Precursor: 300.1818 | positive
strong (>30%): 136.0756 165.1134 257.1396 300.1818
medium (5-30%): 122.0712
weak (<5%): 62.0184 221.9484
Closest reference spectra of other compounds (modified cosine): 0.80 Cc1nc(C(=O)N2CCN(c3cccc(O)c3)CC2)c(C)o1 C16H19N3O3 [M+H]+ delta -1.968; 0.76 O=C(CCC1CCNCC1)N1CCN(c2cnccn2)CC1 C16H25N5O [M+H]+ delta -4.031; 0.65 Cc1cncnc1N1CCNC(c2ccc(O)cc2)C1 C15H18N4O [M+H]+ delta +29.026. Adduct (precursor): [M+H]+. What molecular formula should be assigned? C16H21N5O. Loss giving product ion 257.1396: C2H5N. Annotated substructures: tertiary amine, pyridine, pyrimidine. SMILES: Cc1cc(C)c(CNc2ncnc3c2CN(C)CC3)c(=O)[nH]1. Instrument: Orbitrap ID-X. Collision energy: NCE 20.
